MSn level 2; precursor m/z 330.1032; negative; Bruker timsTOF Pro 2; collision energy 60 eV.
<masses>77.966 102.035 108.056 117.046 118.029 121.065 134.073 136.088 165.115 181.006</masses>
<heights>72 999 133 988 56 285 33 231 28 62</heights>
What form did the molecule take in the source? [M-H]-. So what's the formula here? C15H17N5O2S. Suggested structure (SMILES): c1ccc(S(=O)(=O)N2CCC(c3n[nH]c(C)n3)CC2)c(C#N)c1.
